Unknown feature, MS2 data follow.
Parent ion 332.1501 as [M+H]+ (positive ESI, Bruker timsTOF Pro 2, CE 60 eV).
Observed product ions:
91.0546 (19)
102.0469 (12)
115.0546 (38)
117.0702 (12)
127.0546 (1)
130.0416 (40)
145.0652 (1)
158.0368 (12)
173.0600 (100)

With [M+H]+ as the ion type, we get M = 332.1501 - 1.0073 = 331.1428.
My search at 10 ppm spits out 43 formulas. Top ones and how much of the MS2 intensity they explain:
C11H19ClFN9 -2.3 ppm, 77%
C18H21NO5 +2.6 ppm, 100%
C16H18FN5O2 -4.9 ppm, 100%
C17H22N3O2P -6.5 ppm, 100%
Result: C18H21NO5 (+2.6 ppm, RDBE 9). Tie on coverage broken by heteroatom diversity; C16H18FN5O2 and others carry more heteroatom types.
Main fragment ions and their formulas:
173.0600 C11H9O2+, loss of C7H13NO3
158.0368 C10H6O2+, loss of C8H16NO3
130.0416 C9H6O+, loss of C9H16NO4
117.0702 C9H9+, loss of C9H13NO5
115.0546 C9H7+, loss of C9H15NO5
102.0469 C8H6+, loss of C10H16NO5
91.0546 C7H7+, loss of C11H15NO5; benzyl/tropylium
Verdict: methyl 4-(5-ethyl-1-benzofuran-3-amido)oxane-4-carboxylate, formula C18H21NO5, SMILES C(C)c1ccc2occ(C(=O)NC3(C(=O)OC)CCOCC3)c2c1.
